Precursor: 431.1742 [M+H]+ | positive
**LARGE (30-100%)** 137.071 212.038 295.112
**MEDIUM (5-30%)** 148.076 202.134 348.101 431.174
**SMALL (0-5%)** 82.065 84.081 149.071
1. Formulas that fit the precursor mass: C24H22F4N2O (+0.2 ppm), C21H26N4O4S (-1.3 ppm), C19H20F2N8O2 (-1.9 ppm); 93 CHNOPSFCl formulas within 5 ppm
2. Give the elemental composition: C21H26N4O4S
3. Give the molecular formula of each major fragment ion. 295.112 C14H19N2O3S+, 212.038 C9H10NO3S+, 137.071 C7H9N2O+
4. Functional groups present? amide, sulfonamide, benzene ring, piperidine
5. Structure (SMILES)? O=S(=O)(c1ccc(C(=O)N2CCC(n3nc(C4CC4)ccc3=O)CC2)cc1)N(C)C
6. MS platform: Orbitrap ID-X
7. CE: NCE 30
